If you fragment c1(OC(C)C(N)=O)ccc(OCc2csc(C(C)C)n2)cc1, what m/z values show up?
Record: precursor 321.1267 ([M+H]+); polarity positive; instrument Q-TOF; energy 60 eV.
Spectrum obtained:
Dominant, >30%: 70.995
Intermediate, 5-30%: 72.991; 126.038 [C6H8NS+]; 140.054 [C7H10NS+]; 141.060 [C7H11NS+]; 147.044 [C9H7O2+]
Minor, <5%: 70.065; 91.054 [C7H7+]; 98.006 [C4H4NS+]
CCS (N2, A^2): 170.4
